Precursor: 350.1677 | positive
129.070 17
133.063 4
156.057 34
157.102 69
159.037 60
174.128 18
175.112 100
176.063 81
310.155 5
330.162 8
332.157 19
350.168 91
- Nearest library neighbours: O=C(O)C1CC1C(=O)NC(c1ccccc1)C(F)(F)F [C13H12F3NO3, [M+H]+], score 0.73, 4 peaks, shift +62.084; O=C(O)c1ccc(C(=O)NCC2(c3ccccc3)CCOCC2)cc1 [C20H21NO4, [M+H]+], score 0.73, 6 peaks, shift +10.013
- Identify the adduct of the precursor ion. [M+H]+
- Monoisotopic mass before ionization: 349.1602
- Top-ranked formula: C18H21F2N3O2
- Interpreted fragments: 332.157 C18H20F2N3O+; 176.063 C6H8F2N3O+; 175.112 C12H15O+; 174.128 C12H16N+; 159.037 C6H5F2N2O+; 157.102 C12H13+; 156.057 C6H7FN3O+; 129.070 C10H9+
- Moieties: amide; benzene ring; pyrazole
- Please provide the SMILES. c1(C(F)F)c(C(=O)NCC2(CC)OCCc3ccccc32)cnn1C
- Instrument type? Bruker timsTOF Pro 2
- Which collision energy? 20 eV
- Collision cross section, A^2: 175.6
